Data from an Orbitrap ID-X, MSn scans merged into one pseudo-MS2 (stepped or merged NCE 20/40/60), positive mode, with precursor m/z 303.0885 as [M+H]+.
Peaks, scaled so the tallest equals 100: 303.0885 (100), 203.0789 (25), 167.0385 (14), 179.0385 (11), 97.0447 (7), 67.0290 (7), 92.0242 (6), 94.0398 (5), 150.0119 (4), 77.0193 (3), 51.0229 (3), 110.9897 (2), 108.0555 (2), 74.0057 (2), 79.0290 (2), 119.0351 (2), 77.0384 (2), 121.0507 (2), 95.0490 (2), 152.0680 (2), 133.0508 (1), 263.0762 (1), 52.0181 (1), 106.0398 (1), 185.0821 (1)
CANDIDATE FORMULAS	C12H13F3N4S (-0.3 ppm), C10H15F4N2O2P (+1.6 ppm), C9H11F5N4O2 (+3.3 ppm); 30 CHNOPSFCl formulas within 5 ppm
FORMULA	C12H13F3N4S
RDBE	7
SMILES	CSc1ncc(C#N)c(N2CCC(C(F)(F)F)CC2)n1
NAME	2-(methylsulfanyl)-4-[4-(trifluoromethyl)piperidin-1-yl]pyrimidine-5-carbonitrile
